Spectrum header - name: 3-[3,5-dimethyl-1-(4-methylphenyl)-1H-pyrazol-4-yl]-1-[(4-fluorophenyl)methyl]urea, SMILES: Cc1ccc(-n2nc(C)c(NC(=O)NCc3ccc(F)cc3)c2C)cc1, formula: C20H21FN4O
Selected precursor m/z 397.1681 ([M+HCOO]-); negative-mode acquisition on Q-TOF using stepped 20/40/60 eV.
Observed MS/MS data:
Large (>30%): 200.1208,351.1624
Medium (5-30%): 150.0362
Small (<5%): 122.0398,144.0708
Ion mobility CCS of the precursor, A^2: 207.1
